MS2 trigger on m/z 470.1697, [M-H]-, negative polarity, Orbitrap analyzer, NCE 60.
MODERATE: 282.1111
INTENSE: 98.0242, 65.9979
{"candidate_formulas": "C25H24F3N3O3 (0.0 ppm), C20H36ClFNO4PS (-1.2 ppm), C13H30N9O6PS (-1.6 ppm), C15H30F4N3O7P (+2.6 ppm), C17H23F2N9O5 (-4.3 ppm); 121 CHNOPSFCl formulas within 5 ppm", "formula": "C25H24F3N3O3", "fragments": "282.1111 C15H15F3NO-, 98.0242 C4H4NO2-, 65.9979 C3NO-", "class": "Quinolines and derivatives / Phenylquinolines", "groups": "ester, ketone, methoxy, aniline nitrogen, benzene ring, pyridine, trifluoromethyl", "smiles": "COC(=O)C1=C(N)N(c2cccc(C(F)(F)F)c2)C2=C(C(=O)CC(C)(C)C2)C1c1cccnc1"}
